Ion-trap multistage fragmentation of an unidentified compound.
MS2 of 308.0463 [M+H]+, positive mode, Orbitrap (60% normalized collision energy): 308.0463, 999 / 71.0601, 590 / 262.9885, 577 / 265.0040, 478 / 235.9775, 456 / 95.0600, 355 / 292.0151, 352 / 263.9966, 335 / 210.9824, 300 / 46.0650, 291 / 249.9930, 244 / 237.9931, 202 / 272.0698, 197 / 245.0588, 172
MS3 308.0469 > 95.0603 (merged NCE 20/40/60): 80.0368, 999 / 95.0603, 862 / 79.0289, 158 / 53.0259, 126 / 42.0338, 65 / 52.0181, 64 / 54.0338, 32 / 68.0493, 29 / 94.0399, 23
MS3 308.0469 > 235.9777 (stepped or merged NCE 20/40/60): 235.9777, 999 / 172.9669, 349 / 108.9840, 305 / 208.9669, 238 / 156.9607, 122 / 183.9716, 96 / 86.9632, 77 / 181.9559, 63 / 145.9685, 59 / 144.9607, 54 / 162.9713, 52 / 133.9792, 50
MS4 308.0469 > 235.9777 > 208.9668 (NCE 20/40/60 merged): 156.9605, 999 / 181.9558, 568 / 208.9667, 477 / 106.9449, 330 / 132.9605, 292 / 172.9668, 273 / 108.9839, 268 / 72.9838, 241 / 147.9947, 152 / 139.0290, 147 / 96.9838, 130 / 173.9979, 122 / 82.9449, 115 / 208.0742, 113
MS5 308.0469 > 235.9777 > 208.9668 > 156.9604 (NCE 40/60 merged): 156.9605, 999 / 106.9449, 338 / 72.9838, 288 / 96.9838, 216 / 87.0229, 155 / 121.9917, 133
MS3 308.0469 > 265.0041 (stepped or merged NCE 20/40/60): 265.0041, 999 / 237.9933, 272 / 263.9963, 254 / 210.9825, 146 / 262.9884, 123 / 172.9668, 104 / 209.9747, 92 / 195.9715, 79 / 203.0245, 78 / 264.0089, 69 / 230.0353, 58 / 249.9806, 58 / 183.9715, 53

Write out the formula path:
C13H12Cl2N5+ -(C2H5N)-> C11H7Cl2N4+
{"formula": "C13H11Cl2N5", "smiles": "CN(C)c1ncnc2c1cnn2-c1ccc(Cl)c(Cl)c1"}
